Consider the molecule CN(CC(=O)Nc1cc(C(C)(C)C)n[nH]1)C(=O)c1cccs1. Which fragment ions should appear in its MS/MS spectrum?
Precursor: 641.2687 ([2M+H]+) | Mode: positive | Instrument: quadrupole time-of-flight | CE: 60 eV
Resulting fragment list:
>30%: 110.990 [C5H3OS+] 154.033 [C7H8NOS+] 182.027 [C8H8NO2S+]. <5%: 140.117 [C7H14N3+] 184.023 303.128 [C15H19N4OS+].
CCS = 261.0
